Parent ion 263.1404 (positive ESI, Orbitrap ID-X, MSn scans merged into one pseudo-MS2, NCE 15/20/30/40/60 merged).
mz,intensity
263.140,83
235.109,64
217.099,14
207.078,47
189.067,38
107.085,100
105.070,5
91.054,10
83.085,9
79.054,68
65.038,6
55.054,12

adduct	[M+H]+
precursor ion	C12H24O4P+
fragments	235.109 C10H20O4P+, 107.085 C8H11+, 79.054 C6H7+
neutral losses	C2H4 (ethylene) to 235.109
formula	C12H23O4P
rdbe	2
smiles	CCOP(=O)(CC(=O)C1CCCCC1)OCC
